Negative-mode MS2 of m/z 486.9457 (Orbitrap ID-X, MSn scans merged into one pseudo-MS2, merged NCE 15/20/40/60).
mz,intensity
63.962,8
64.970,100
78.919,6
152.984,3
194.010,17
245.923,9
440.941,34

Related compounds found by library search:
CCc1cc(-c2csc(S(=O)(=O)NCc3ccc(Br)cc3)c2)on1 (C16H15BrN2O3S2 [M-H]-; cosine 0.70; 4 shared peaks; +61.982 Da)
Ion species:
[M+HCOO]-
So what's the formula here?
C16H15BrN2O2S3
Which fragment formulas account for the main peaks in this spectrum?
440.941 C16H14BrN2O2S3-, 245.923 C7H5BrNO2S-, 194.010 C9H8NS2-, 78.919 Br-, 64.970 HO2S-, 63.962 O2S-
Canonical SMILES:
Cc1nc(-c2cc(S(=O)(=O)NCc3ccc(Br)cc3)c(C)s2)cs1
